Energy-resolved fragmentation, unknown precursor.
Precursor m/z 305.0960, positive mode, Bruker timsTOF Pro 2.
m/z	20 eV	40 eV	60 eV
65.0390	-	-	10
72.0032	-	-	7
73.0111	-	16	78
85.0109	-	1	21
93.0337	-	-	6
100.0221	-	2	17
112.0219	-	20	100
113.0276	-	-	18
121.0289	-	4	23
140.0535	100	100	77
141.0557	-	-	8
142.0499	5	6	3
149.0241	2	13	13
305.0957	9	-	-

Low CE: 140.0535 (C7H10NS+) most intense. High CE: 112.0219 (C5H6NS+) most intense.
Adduct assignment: [M+H]+
Label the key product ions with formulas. 149.0241 C8H5O3+; 140.0535 C7H10NS+; 121.0289 C7H5O2+; 112.0219 C5H6NS+; 100.0221 C4H6NS+
Molecular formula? C15H16N2O3S
Translate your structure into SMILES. CCC(NC(=O)c1ccc(C(=O)O)cc1)c1ncc(C)s1
